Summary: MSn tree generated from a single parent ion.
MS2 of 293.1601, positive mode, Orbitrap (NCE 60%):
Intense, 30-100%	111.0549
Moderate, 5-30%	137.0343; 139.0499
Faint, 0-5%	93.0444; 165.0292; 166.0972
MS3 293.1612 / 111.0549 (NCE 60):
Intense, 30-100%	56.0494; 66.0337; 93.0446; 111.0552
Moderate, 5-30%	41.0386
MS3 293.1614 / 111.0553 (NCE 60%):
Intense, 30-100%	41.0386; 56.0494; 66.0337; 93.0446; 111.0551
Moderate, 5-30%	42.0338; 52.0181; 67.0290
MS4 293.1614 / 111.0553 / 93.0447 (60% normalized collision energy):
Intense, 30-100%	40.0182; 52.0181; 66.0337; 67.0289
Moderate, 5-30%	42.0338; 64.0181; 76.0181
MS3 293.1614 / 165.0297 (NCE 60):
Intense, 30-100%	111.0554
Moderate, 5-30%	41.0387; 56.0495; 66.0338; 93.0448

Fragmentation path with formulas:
C14H21N4O3+, minus C9H14N2O2 gives C5H7N2O+, minus H2O gives C5H5N2+
ADDUCT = [M+H]+
FORMULA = C14H20N4O3
SMILES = CN(C)C(=O)c1cc(NC(=O)NC2(C)CCOC2)ccn1
